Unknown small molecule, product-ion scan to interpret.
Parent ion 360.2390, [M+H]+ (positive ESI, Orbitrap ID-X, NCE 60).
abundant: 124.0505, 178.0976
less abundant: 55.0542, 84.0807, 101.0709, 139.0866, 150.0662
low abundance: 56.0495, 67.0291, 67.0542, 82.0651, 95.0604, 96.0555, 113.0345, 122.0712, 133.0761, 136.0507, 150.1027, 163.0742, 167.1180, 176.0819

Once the [M+H]+ adduct is accounted for, M = 360.2390 - 1.0073 = 359.2317 Da.
Candidates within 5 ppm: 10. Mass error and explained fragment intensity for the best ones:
C19H29N5O2 -1.1 ppm, 100%
C14H30ClN9 +1.3 ppm, 91%
C10H31FN9O2P -1.4 ppm, 11%
C14H29F4N5O +2.5 ppm, 11%
C16H30FN5O3 -4.3 ppm, 71%
The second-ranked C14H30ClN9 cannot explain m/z 101.0709, whereas C19H29N5O2 assigns it as C4H9N2O+.
The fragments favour C19H29N5O2 (-1.1 ppm; RDBE 8).
Annotated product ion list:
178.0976 C9H12N3O+, loss of C10H18N2O
150.0662 C7H8N3O+, loss of C12H22N2O
139.0866 C7H11N2O+, loss of C12H19N3O
124.0505 C5H6N3O+, loss of C14H24N2O
101.0709 C4H9N2O+, loss of C15H21N3O
84.0807 C5H10N+, loss of C14H20N4O2; tetrahydropyridinium (piperidine type)
55.0542 C4H7+, loss of C15H23N5O2
These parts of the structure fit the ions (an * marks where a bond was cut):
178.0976 *Oc1cncc(N2CCC(*)CC2)n1
101.0709 *N1CCCNC1=O
84.0807 *C1CCN(*)CC1
Compound: O=C1NCCCN1C1CCN(c2cncc(OC3CCCCC3)n2)CC1; Formula: C19H29N5O2
